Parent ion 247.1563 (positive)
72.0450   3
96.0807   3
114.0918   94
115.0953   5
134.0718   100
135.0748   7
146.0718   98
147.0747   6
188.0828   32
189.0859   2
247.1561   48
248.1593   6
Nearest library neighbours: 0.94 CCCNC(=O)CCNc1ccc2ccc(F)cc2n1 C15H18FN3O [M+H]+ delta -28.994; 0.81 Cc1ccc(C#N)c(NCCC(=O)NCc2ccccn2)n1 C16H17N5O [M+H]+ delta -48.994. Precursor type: [M+H]+. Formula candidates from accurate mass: C11H23N2O2P (-2.8 ppm), C13H18N4O (+3.9 ppm), C13H26S2 (+5.8 ppm), C12H22O5 (+9.3 ppm); 8 CHNOPSFCl formulas within 10 ppm. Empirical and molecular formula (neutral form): C13H18N4O. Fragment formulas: 146.0718 C8H8N3+; 134.0718 C7H8N3+; 114.0918 C6H12NO+. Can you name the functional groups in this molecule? amide; nitrile; pyridine. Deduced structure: N(CCC)C(=O)CCNc1nc(C)ccc1C#N. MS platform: Bruker timsTOF Pro 2. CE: 20 eV.
